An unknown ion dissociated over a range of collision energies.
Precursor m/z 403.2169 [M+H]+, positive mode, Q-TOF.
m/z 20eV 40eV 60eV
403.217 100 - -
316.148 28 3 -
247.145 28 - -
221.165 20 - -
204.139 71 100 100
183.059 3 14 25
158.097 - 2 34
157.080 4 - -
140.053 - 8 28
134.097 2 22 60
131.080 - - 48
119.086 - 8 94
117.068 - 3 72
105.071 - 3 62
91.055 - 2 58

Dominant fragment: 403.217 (C21H31N4O2S+) at low energy, 204.139 (C13H18NO+) at high energy.
Question: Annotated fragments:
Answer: 316.148 C17H22N3OS+, 247.145 C14H19N2O2+, 221.165 C13H21N2O+, 204.139 C13H18NO+, 183.059 C8H11N2OS+, 158.097 C11H12N+, 140.053 C7H10NS+, 134.097 C9H12N+
Question: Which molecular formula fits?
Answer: C21H30N4O2S
Question: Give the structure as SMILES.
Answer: Cc1ccc(C(CN2CCOCC2)NC(=O)NCCc2sc(C)nc2C)cc1
